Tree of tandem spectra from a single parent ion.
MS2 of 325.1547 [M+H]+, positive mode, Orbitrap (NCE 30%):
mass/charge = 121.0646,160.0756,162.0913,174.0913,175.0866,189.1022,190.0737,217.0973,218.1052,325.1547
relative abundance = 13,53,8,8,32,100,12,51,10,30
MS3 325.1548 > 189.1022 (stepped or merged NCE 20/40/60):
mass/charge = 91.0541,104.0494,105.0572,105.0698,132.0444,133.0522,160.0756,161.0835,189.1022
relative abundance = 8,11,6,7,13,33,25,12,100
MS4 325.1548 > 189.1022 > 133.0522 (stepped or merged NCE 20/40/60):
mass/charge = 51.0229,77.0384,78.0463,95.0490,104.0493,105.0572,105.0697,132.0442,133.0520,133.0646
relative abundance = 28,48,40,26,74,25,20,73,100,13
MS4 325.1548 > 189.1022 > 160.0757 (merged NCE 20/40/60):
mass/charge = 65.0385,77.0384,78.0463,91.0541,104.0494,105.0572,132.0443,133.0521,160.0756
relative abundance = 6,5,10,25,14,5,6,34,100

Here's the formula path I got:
C19H21N2O3+ -(C8H8O2)-> C11H13N2O+ -(C3H6N)-> C8H7NO+
C19H21N2O3+ -(C8H8O2)-> C11H13N2O+ -(CH3N)-> C10H10NO+
formula	C19H20N2O3
smiles	Cc1ccc(OCC(=O)NN=C2CCOc3c(C)cccc32)cc1
